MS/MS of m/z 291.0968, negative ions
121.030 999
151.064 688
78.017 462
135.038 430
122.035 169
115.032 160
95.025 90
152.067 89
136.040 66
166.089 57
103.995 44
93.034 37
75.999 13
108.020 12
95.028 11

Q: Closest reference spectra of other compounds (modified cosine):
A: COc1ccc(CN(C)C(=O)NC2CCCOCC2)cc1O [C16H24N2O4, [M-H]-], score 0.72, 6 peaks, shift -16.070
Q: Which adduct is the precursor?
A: [M-H]-
Q: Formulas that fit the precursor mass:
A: C12H15F3N2O3 (+2.1 ppm), C9H16N4O7 (+7.5 ppm), C20H17Cl (+7.5 ppm); 37 CHNOPSFCl formulas within 10 ppm
Q: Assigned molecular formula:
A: C12H15F3N2O3
Q: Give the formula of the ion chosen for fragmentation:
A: C12H14F3N2O3-
Q: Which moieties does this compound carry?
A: phenol; methoxy; urea; benzene ring; trifluoromethyl
Q: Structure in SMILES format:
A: COc1ccc(CN(C)C(=O)NCC(F)(F)F)cc1O
Q: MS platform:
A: Bruker timsTOF Pro 2
Q: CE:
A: 40 eV
Q: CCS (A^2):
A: 163.4
